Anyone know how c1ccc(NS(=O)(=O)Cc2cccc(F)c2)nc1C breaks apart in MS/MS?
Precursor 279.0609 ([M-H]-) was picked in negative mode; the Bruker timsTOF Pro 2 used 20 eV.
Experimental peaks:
strong (>30%): 106.054 [C6H6N2-] 170.015 [C6H6N2O2S-] 279.061 [C13H12FN2O2S-]
medium (5-30%): 91.030 [C5H3N2-]
weak (<5%): 95.031 [C6H4F-] 215.097
